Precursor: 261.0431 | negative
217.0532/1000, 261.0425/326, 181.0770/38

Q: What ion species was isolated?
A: [M-H]-
Q: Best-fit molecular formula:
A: C13H11ClN2O2
Q: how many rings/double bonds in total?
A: 9
Q: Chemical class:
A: Pyridines and derivatives / Pyridinecarboxylic acids and derivatives
Q: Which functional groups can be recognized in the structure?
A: carboxylic acid, aniline nitrogen, benzene ring, pyridine, aryl chloride
Q: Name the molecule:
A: Clonixin
Q: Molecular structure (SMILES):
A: O=C(O)c1cccnc1Nc1cccc(Cl)c1C
Q: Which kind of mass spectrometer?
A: Orbitrap ID-X
Q: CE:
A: merged NCE 20/30/60
